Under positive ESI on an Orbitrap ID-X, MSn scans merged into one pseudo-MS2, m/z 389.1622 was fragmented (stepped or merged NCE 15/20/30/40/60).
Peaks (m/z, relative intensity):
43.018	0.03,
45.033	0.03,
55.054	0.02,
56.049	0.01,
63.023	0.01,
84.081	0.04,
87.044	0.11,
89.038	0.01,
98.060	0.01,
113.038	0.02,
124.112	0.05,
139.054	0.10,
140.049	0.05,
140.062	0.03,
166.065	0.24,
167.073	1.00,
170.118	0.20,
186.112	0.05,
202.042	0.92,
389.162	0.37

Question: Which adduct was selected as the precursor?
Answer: [M+H]+
Question: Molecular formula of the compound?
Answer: C21H25ClN2O3
Question: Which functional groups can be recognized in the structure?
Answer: carboxylic acid, tertiary amine, benzene ring, pyridine, piperidine, aryl chloride
Question: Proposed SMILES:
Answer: O=C(O)CCCN1CCC(OC(c2ccc(Cl)cc2)c2ccccn2)CC1
Question: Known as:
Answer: Bepotastine
